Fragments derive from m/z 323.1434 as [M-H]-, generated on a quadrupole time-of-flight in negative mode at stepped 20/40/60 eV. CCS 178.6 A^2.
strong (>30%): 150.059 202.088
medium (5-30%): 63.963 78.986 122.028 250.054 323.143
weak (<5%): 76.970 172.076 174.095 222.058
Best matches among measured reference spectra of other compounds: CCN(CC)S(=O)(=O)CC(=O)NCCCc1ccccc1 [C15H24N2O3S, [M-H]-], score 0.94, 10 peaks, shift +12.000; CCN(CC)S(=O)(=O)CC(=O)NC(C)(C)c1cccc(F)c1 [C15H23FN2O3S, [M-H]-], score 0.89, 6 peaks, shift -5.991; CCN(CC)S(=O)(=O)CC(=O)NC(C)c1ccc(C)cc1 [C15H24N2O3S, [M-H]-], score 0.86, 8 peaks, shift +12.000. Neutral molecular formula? C16H24N2O3S. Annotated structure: CCN(CC)S(=O)(=O)CC(=O)NC1CCc2ccccc2C1. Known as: 2-(diethylsulfamoyl)-N-(1,2,3,4-tetrahydronaphthalen-2-yl)acetamide.
